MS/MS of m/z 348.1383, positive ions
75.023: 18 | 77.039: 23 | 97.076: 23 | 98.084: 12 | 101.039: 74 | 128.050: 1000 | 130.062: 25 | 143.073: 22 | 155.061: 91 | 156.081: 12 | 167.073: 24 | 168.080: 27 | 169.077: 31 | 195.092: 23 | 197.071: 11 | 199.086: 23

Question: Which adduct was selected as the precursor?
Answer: [M+H]+
Question: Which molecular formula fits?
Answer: C17H21N3O3S
Question: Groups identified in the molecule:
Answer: amide, sulfone, tertiary amine, benzene ring, pyridine, piperazine
Question: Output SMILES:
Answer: CS(=O)(=O)CCN1CCN(C(=O)c2nccc3ccccc23)CC1
Question: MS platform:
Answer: Bruker timsTOF Pro 2
Question: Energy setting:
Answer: 60 eV
Question: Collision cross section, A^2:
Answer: 173.0
